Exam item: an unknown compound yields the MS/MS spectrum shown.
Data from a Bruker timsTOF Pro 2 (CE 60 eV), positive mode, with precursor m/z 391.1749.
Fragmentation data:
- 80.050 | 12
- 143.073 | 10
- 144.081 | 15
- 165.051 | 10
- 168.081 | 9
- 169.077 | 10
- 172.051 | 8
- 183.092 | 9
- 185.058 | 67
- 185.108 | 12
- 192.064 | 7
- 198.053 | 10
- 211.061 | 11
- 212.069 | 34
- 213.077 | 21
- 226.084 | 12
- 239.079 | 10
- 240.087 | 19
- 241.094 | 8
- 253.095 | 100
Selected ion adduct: [M+H]+
Which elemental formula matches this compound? C20H21F3N4O
Annotated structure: Cc1cc(C)n(-c2ccc(CNC(=O)C3(C#N)CCCC3)c(C(F)(F)F)c2)n1
